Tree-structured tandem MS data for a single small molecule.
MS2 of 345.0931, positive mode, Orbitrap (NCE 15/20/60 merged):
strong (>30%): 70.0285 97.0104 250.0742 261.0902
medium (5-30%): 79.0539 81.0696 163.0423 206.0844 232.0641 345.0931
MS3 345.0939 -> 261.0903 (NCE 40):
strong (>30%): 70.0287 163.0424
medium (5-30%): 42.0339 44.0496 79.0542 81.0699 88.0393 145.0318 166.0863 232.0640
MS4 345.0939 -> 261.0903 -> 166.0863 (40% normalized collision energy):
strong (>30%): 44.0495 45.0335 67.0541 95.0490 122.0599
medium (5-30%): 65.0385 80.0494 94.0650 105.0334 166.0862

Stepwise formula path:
C14H21N2O4S2+ -(C4H4S)-> C10H17N2O4S+ -(CH5NO2S)-> C9H12NO2+
- Which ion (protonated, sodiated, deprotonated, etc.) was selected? [M+H]+
- Write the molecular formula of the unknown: C14H20N2O4S2
- Structure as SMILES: C(=O)(NCc1cccs1)N1CCOC2(CCS(=O)(=O)CC2)C1
